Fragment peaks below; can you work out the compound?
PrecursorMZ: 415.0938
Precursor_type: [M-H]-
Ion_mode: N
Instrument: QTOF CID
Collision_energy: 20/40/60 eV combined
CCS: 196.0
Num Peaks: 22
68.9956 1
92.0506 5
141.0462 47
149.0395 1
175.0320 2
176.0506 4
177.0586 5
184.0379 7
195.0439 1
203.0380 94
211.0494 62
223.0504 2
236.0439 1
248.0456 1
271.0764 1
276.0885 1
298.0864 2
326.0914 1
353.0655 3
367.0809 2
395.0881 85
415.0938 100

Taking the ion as [M-H]-, the neutral mass is 415.0938 + 1.0073 = 416.1011 Da.
Formula: C19H12F4N6O, +0.5 ppm, RDBE 15 (one of 244 candidates at 10 ppm).
Interpretation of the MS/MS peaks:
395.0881 C19H10F3N6O-, loss of hydrogen fluoride (FH)
211.0494 C10H6F3N2-, loss of C9H5FN4O
203.0380 C9H4FN4O-, loss of C10H7F3N2
177.0586 C8H6FN4-, loss of C11H5F3N2O
141.0462 C9H5N2-, loss of C10H6F4N4O
Pieces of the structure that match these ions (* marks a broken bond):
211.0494 *c1cnn(-c2ccccc2)c1C(F)(F)F
203.0380 *C(=O)Nc1ccc(-c2nc[nH]n2)cc1F
177.0586 *Nc1ccc(-c2nc[nH]n2)cc1F
141.0462 *c1cnn(-c2ccccc2)c1*
The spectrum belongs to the C19H12F4N6O compound n1[nH]cnc1-c1ccc(NC(=O)c2cnn(-c3ccccc3)c2C(F)(F)F)c(F)c1.
